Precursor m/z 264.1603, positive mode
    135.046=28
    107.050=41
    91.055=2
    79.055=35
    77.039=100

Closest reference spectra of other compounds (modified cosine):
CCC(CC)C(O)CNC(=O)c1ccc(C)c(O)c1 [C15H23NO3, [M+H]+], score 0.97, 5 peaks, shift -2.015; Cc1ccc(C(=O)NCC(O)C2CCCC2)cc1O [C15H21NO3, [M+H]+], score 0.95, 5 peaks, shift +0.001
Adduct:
[M+H]+
Uncharged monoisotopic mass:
263.1521
What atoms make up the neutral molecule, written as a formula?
C15H21NO3
Assigned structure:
Cc1ccc(C(=O)NCCC2CCCCO2)cc1O
Instrument:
Bruker timsTOF Pro 2
Energy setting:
60 eV
Collision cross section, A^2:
162.9
